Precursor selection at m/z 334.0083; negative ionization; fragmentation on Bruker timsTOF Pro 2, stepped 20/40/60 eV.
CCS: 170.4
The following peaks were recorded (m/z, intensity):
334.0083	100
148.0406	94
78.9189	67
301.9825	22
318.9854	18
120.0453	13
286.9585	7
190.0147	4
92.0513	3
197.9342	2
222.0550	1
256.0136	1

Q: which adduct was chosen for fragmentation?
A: [M-H]-
Q: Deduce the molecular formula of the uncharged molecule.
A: C15H14BrNO3
Q: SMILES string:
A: O(C)c1cc(Br)ccc1C(=O)Nc1ccc(O)cc1C
